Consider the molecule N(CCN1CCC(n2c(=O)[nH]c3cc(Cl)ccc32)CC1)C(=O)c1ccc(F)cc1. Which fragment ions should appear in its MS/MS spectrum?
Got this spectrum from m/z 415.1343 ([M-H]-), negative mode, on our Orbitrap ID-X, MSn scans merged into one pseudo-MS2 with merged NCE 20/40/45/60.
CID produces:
130.0172/0.02
131.0250/0.20 C7H3N2O-
165.9939/0.09 C7H3ClN2O-
167.0016/1.00 C7H4ClN2O-
250.0745/0.25 C12H13ClN3O-
415.1329/0.41 C21H21ClFN4O2-
